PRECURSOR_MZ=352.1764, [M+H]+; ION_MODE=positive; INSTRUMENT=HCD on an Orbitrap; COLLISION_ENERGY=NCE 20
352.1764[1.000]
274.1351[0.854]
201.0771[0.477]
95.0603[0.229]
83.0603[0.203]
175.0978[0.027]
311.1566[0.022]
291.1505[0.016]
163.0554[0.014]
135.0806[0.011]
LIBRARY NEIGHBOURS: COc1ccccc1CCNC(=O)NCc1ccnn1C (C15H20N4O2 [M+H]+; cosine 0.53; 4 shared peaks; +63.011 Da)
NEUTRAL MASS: 351.1695
FORMULA: C19H21N5O2
FRAGMENTS: 201.0771 C10H9N4O+; 83.0603 C4H7N2+
SMILES: COc1cccc(CCNC(=O)NCc2ccc(-n3ccnc3)nc2)c1
